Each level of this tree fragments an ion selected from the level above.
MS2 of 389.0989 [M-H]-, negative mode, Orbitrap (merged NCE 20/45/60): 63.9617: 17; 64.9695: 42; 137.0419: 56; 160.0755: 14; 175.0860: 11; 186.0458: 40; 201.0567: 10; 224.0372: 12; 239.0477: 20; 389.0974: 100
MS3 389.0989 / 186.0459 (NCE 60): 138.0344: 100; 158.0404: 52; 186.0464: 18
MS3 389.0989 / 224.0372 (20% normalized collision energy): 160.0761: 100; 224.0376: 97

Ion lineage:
C19H21N2O3S2-, minus C12H11OS gives C7H10N2O2S-
C19H21N2O3S2-, minus C9H11NS gives C10H10NO3S-
- Suggest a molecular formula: C19H22N2O3S2
- SMILES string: O=C1CCCN1c1ccc(S(=O)(=O)NCc2csc3c2CCCC3)cc1
